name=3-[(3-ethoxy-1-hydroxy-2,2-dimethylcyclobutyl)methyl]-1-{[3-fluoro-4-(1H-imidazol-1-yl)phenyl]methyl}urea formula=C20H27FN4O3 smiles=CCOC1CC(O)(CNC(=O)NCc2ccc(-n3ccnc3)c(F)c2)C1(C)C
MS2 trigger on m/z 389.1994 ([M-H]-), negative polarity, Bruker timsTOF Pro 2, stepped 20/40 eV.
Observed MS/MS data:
Peak: 198.1118 / 100 [C10H16NO3-]
Peak: 172.1341 / 81 [C9H18NO2-]
Peak: 216.0572 / 74
Peak: 126.0922 / 45 [C7H12NO-]
Peak: 198.1175 / 41 [C10H15FN2O-]
Peak: 273.0806 / 26 [C13H10FN4O2-]
Peak: 273.0754 / 22
Peak: 216.0641 / 19
Peak: 344.1661 / 16
Peak: 273.0948 / 16
Peak: 172.1383 / 16
Peak: 389.2039 / 15
Peak: 273.0916 / 13
Peak: 343.1528 / 12
Peak: 273.0867 / 11
Peak: 199.0236 / 4
Ion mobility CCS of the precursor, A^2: 203.8
